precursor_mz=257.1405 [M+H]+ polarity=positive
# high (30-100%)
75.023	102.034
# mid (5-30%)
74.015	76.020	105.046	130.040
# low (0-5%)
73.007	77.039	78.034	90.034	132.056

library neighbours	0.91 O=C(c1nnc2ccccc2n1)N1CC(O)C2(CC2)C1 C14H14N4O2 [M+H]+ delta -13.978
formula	C14H16N4O
fragments	132.056 C7H6N3+, 130.040 C7H4N3+, 78.034 C5H4N+
diagnostic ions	77.039 = phenyl
smiles	O=C(NCC1CCCC1)c1nnc2ccccc2n1
instrument	Bruker timsTOF Pro 2
collision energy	60 eV
ccs	160.8
